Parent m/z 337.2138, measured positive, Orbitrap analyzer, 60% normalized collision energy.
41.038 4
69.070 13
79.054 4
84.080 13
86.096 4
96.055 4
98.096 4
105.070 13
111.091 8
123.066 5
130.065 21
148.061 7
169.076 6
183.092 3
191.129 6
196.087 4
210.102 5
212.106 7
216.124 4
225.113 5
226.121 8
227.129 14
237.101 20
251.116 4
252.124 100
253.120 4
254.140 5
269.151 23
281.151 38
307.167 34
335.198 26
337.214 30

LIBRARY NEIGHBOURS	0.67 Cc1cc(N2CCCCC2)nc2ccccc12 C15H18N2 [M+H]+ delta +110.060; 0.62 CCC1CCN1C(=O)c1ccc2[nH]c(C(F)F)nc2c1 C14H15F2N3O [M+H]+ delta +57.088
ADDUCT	[M+H]+
NEUTRAL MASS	336.2062
FORMULA	C19H24N6
FRAGMENTS	307.167 C17H19N6+, 281.151 C15H17N6+, 269.151 C14H17N6+, 252.124 C14H14N5+, 237.101 C13H11N5+, 105.070 C8H9+, 84.080 C5H10N+, 69.070 C5H9+
GROUPS	aniline nitrogen; benzene ring; piperidine; pyrazole; pyrimidine
SMILES	n1c(N2CCCCC2)nc2c(cnn2C)c1Nc1ccc(C)cc1C
